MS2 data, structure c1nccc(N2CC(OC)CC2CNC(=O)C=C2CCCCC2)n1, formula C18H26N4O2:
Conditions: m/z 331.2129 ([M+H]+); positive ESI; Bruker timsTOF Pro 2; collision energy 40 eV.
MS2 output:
79.0547;6 [C6H7+] 81.0340;3 [C5H5O+] 81.0706;3 [C6H9+] 82.0656;2 [C5H8N+] 95.0860;27 [C7H11+] 96.0561;4 [C4H6N3+] 105.0702;3 [C8H9+] 114.0915;3 [C6H12NO+] 120.0563;4 [C6H6N3+] 123.0808;95 [C8H11O+] 137.0587;5 [C8H9O2+] 152.0822;10 [C7H10N3O+] 160.0875;25 [C9H10N3+] 177.1139;6 [C9H13N4+] 192.1142;56 [C10H14N3O+] 209.1403;100 [C10H17N4O+]
